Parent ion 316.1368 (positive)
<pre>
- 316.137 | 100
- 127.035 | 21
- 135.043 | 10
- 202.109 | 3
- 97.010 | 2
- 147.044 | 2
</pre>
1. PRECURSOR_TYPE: [M+H]+
2. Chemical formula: C16H15F2N5
3. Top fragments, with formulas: 202.109 C10H12N5+; 127.035 C7H5F2+
4. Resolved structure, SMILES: Cc1cc(C)n(-c2ccnc(NCc3ccc(F)cc3F)n2)n1
5. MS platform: Orbitrap ID-X
6. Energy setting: NCE 20
